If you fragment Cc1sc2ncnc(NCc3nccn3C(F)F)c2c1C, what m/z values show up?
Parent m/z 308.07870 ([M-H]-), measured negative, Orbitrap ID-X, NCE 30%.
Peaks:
**+++ [above 30% of base peak]** 178.04379 [C8H8N3S-]
**++ [5-30%]** 268.06570 [C13H10N5S-], 258.08121 [C12H12N5S-]
**+ [below 5%]** 308.07764 [C13H12F2N5S-], 241.05469 [C12H9N4S-], 188.02829
